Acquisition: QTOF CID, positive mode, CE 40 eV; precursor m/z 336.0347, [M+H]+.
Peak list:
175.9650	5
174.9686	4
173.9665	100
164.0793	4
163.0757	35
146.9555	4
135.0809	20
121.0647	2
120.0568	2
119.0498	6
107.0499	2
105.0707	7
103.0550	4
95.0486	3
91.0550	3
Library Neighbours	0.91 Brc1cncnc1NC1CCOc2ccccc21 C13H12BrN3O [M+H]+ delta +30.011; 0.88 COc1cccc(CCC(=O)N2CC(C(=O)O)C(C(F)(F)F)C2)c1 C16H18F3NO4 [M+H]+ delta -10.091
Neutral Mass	335.0269
Formula	C14H14BrN3O2
Diagnostic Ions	91.0550 = benzyl/tropylium
Rdbe	9
Smiles	COc1ccc2c(c1)OCCC2Nc1ncncc1Br
